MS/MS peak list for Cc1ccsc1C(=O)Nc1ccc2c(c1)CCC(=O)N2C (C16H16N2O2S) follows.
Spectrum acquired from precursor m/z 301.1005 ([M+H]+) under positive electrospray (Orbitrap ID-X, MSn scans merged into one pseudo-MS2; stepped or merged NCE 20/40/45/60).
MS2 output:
ProductMz abundance
-------------------
301.101   100
125.005   91
53.039    45
97.011    15
175.087   14
203.082   12
147.092   11
44.979    8
161.071   6
259.090   6
99.026    5
136.076   3
201.046   2
68.979    2
